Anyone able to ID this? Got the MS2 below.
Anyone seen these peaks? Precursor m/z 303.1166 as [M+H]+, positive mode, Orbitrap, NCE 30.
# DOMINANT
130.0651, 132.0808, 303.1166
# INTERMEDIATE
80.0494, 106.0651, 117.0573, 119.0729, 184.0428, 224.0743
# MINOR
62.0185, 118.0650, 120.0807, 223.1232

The [M+H]+ assignment implies a neutral mass of 303.1166 - 1.0073 = 302.1093 Da.
Taking C16H18N2O2S from the 24 candidates at 5 ppm (+1.4 ppm error, RDBE 9).
Fragment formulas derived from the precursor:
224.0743 C11H14NO2S+, loss of C5H5N
184.0428 C8H10NO2S+, loss of C8H9N
132.0808 C9H10N+, loss of C7H9NO2S
130.0651 C9H8N+, loss of C7H11NO2S
119.0729 C8H9N+, loss of C8H10NO2S
117.0573 C8H7N+, loss of C8H12NO2S
106.0651 C7H8N+, loss of C9H11NO2S
Here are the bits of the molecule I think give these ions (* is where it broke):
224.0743 *C1CCCN1c1ccccc1S(C)(=O)=O
184.0428 *CN(*)c1ccccc1S(C)(=O)=O
132.0808 *CCCC(*)c1cccnc1
130.0651 *CCCC(*)c1cccnc1
Structure: CS(=O)(=O)c1ccccc1N1CCCC1c1cccnc1 (C16H18N2O2S).
